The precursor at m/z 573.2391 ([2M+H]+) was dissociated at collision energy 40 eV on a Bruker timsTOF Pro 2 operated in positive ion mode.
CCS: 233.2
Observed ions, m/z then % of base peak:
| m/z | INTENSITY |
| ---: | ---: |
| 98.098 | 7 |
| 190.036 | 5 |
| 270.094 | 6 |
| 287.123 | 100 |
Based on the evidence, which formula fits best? C13H19FN2O2S
Tentative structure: O=S(=O)(NC1CCCC1CN)c1cc(C)ccc1F
